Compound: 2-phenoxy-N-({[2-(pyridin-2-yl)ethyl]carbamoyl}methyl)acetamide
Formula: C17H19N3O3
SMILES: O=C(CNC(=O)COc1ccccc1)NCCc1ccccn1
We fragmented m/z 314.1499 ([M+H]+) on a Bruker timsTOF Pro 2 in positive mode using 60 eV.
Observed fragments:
M [5-30%] at m/z 77.0392 [C6H5+]; 78.0344 [C5H4N+]; 79.0545 [C6H7+]; 94.0658 [C6H8N+]; 107.0499 [C7H7O+].
S [>30%] at m/z 106.0658 [C7H8N+].
Collision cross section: 172.0
